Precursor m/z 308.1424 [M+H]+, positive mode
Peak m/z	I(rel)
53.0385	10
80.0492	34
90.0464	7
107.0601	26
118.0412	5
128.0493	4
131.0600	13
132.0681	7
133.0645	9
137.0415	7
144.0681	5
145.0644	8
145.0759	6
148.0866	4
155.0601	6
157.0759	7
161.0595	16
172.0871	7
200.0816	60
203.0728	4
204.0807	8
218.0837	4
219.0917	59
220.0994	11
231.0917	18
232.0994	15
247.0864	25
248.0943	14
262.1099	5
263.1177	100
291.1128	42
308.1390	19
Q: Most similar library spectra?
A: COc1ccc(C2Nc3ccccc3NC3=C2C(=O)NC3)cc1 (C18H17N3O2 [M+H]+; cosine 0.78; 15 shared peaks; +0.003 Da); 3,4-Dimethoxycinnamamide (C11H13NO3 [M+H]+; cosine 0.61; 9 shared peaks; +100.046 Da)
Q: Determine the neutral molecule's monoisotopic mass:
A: 307.1354
Q: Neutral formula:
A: C15H21N3O2S
Q: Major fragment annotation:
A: 200.0816 C11H10N3O+; 172.0871 C10H10N3+; 133.0645 C9H9O+; 132.0681 C8H8N2+; 131.0600 C8H7N2+; 107.0601 C6H7N2+; 80.0492 C5H6N+; 53.0385 C4H5+
Q: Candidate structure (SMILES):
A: Cc1cnc2n(c1=O)C(CC(=O)N1CCC(C)CC1)CS2
Q: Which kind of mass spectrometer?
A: Orbitrap ID-X, MSn scans merged into one pseudo-MS2
Q: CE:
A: NCE 20/30/40/60 merged
